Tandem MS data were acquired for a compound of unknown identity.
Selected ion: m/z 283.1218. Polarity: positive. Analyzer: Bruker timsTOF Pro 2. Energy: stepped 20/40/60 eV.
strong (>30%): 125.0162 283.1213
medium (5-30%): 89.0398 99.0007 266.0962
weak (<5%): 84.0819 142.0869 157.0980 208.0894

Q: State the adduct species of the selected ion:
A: [M+H]+
Q: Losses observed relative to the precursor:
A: H3N (ammonia) to 266.0962
Q: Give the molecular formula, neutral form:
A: C14H19ClN2O2
Q: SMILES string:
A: C1CC(CN)N(C(=O)COCc2ccccc2Cl)C1
Q: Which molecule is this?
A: 1-[2-(aminomethyl)pyrrolidin-1-yl]-2-[(2-chlorophenyl)methoxy]ethan-1-one
